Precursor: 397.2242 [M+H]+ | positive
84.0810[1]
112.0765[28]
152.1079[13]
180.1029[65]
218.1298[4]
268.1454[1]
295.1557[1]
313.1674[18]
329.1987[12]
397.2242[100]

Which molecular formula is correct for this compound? C22H28N4O3
Major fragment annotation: 313.1674 C17H21N4O2+, 180.1029 C10H14NO2+, 112.0765 C6H10NO+
Does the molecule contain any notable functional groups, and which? amide; benzene ring; piperidine
Inferred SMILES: CC(C)(C)c1nc(-c2ccc(NC(=O)C3CCN(C(=O)C4CC4)CC3)cc2)no1
Name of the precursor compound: N-[4-(5-tert-butyl-1,2,4-oxadiazol-3-yl)phenyl]-1-cyclopropanecarbonylpiperidine-4-carboxamide
MS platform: Bruker timsTOF Pro 2
CE: 20 eV
CCS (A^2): 214.3
